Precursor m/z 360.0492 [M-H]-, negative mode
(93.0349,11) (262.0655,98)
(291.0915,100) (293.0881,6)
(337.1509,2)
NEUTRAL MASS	361.0566
FORMULA	C13H16FN3O4S2
FRAGMENTS	262.0655 C12H12N3O2S-
SMILES	CS(=O)(=O)NC1CCCN(S(=O)(=O)c2ccc(C#N)cc2F)C1
NAME	N-[1-(4-cyano-2-fluorobenzenesulfonyl)piperidin-3-yl]methanesulfonamide
INSTRUMENT	Bruker timsTOF Pro 2
COLLISION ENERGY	20 eV
CCS	182.2
